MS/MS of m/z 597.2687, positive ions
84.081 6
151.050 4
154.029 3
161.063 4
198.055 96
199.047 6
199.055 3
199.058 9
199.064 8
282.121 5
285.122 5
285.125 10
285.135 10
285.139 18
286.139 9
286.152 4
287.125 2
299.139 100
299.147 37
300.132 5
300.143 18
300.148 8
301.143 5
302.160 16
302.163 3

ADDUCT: [2M+H]+
NEUTRAL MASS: 298.1317
FORMULA: C17H18N2O3
SMILES: O=C(c1ccc(Oc2cccnc2)cc1)N1CCCC1CO
NAME: [(2S)-1-[4-(pyridin-3-yloxy)benzoyl]pyrrolidin-2-yl]methanol
INSTRUMENT: Bruker timsTOF Pro 2
COLLISION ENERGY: 20/40/60 eV combined
CCS: 240.1
